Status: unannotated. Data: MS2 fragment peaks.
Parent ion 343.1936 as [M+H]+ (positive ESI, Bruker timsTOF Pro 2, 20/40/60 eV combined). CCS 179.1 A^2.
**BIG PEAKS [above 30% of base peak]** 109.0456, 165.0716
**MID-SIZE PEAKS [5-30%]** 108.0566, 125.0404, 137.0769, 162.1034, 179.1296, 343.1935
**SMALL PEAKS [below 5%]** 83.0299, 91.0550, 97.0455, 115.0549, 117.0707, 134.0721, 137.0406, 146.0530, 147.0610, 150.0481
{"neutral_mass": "342.1856", "precursor_ion": "C19H24FN4O+", "fragments": "179.1296 C9H15N4+, 165.0716 C10H10FO+, 137.0769 C9H10F+, 125.0404 C7H6FO+, 109.0456 C7H6F+", "diagnostic_ions": "109.0456 = fluorobenzyl", "formula": "C19H23FN4O", "rdbe": "10", "groups": "secondary amine, aniline nitrogen, benzene ring, piperidine, pyrimidine, aryl fluoride", "name": "N-(7-fluoro-2,3,4,5-tetrahydro-1-benzoxepin-5-yl)-1-(pyrimidin-2-yl)piperidin-4-amine", "smiles": "Fc1ccc2c(c1)C(NC1CCN(c3ncccn3)CC1)CCCO2"}
